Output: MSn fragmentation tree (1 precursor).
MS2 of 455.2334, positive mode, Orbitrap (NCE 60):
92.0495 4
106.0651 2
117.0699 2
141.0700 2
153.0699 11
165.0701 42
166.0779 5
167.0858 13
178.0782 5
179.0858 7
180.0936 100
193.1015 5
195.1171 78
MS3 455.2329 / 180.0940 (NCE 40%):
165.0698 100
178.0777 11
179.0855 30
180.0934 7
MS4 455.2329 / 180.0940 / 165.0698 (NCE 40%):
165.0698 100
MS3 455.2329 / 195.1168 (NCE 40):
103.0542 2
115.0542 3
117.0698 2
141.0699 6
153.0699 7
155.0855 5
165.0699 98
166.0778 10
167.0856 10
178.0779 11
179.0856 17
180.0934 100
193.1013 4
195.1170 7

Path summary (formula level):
C29H31N2O3+, minus C15H19N2O3 gives C14H12+, minus CH3 gives C13H9+
C29H31N2O3+, minus C14H16N2O3 gives C15H15+
{"adduct": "[M+H]+", "formula": "C29H30N2O3", "smiles": "Cc1ccc(C(NC(=O)Cc2ccc(OCc3c(C)noc3C)cc2)c2ccccc2)c(C)c1"}
